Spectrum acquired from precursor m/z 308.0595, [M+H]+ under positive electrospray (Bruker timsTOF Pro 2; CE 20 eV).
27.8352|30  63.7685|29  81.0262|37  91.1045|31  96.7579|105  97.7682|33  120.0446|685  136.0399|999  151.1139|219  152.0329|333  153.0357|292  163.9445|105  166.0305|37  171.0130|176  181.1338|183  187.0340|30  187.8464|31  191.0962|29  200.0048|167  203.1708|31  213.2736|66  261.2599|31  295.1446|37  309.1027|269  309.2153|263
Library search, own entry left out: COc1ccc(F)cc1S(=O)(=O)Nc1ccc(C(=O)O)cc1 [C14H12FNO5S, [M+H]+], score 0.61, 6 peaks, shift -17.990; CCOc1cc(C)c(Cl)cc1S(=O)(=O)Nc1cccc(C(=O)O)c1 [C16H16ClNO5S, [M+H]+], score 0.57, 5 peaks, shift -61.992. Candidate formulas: C15H15ClNO2P (-2.2 ppm), C14H13NO5S (+2.5 ppm), C12H10FN5O2S (-5.5 ppm), C7H16ClFN3O5P (+7.2 ppm), C20H6FN3 (-7.7 ppm); 61 CHNOPSFCl formulas within 10 ppm. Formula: C14H13NO5S. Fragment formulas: 200.0048 C7H6NO4S+; 171.0130 C7H7O3S+; 136.0399 C7H6NO2+; 120.0446 C7H6NO+. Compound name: 3-(2-methoxybenzenesulfonamido)benzoic acid. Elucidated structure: COc1ccccc1S(=O)(=O)Nc1cccc(C(=O)O)c1.
